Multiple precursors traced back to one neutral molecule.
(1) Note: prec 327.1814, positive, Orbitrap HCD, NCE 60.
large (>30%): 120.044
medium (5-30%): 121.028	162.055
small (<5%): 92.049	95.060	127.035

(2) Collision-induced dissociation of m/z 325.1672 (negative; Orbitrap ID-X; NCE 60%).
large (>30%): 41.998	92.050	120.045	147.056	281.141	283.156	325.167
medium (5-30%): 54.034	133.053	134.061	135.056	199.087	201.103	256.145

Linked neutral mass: 326.1741 from 327.1814 as [M+H]+; 326.1745 from 325.1672 as [M-H]-
formula	C18H22N4O2
fragments	from the [M+H]+ precursor, 162.055 C9H8NO2+, 120.044 C7H6NO+, 95.060 C5H7N2+, 92.049 C6H6N+
smiles	CC(=O)Nc1ccc(C(=O)N2CCCC(c3cnn(C)c3)C2)cc1
